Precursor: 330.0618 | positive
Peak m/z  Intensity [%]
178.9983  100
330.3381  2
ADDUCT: [M+H]+
NEUTRAL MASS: 329.0544
FORMULA: C17H15NO2S2
FRAGMENTS: 178.9983 C9H7S2+
SMILES: COc1ccc(C(=O)NC(c2ccsc2)c2cccs2)cc1
INSTRUMENT: Orbitrap ID-X
COLLISION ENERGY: NCE 20
